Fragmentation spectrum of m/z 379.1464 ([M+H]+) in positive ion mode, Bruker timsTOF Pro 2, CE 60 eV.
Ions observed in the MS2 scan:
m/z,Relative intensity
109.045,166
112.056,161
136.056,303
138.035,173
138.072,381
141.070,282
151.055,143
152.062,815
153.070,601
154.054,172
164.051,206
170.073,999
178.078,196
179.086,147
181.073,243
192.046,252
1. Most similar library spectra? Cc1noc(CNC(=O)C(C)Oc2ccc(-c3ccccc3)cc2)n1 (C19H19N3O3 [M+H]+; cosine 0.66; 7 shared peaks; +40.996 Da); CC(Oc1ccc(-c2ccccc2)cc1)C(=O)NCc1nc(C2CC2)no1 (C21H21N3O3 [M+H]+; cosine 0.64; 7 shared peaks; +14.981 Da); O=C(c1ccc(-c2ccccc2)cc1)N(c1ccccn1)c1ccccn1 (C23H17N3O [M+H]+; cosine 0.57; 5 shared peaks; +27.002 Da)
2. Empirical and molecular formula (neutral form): C22H19FN2O3
3. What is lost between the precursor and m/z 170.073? C10H10FN2O2
4. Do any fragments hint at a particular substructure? 109.045 = fluorobenzyl
5. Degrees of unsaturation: 14
6. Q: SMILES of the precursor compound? c1cccc(-c2ccc(OC(C)C(=O)Nc3ccc(F)c(C(N)=O)c3)cc2)c1
7. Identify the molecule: 5-(2-{[1,1'-biphenyl]-4-yloxy}propanamido)-2-fluorobenzamide
